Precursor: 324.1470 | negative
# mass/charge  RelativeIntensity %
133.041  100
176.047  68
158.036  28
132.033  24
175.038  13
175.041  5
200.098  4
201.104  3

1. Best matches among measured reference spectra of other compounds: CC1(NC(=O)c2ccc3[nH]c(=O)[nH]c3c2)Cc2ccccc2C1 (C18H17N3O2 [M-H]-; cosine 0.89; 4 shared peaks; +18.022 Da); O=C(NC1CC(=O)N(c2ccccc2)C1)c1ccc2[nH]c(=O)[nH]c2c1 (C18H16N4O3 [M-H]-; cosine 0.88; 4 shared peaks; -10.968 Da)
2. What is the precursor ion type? [M-H]-
3. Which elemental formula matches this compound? C17H19N5O2
4. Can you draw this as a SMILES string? O=C(NCc1cc[nH]n1)c1ccc2c(c1)[nH]c(=O)n2C1CCCC1
5. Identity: 1-cyclopentyl-2-oxo-N-[(1H-pyrazol-3-yl)methyl]-2,3-dihydro-1H-1,3-benzodiazole-5-carboxamide
6. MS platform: Bruker timsTOF Pro 2
7. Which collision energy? 60 eV
8. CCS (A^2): 185.9
